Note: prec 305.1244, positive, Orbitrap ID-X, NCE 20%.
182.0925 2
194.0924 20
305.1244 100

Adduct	[M+H]+
Neutral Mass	304.1172
Formula	C14H16N4O4
Groups	ester; amide; methoxy; furan
Smiles	COC(=O)C1CCc2nnc(CNC(=O)c3ccco3)n2C1
